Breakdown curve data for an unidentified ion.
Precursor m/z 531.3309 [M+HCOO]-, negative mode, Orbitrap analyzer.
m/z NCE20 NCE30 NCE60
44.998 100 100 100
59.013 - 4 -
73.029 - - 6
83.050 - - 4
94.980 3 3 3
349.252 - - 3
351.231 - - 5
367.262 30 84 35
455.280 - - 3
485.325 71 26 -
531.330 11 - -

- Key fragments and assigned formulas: 485.325 C30H45O5-
- Which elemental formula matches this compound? C30H46O5
- Assigned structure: C12C=CC3=C(C(C)CC(O)C(O)C(C)(C)O)C(=O)CC3(C)C1(C)CCC1C(C)(C)C(=O)CCC12C
- Name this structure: 11-Anhydro-16-oxoalisol A
